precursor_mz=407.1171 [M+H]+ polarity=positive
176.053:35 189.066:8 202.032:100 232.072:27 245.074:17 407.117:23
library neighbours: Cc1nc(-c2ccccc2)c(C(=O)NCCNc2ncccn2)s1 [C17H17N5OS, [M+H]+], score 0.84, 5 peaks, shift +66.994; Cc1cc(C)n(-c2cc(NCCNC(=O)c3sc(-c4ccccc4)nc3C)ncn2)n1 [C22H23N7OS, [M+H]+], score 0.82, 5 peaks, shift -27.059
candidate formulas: C21H18N4O3S (-0.3 ppm), C15H19N8O2PS (+2.2 ppm), C12H18F4N4O7 (-3.3 ppm); 98 CHNOPSFCl formulas within 5 ppm
formula: C21H18N4O3S
fragments: 232.072 C11H10N3O3+, 202.032 C11H8NOS+, 176.053 C10H10NS+
smiles: Cc1nc(-c2ccccc2)sc1C(=O)NCCn1nc(-c2ccco2)ccc1=O
instrument: Orbitrap ID-X
collision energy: NCE 20
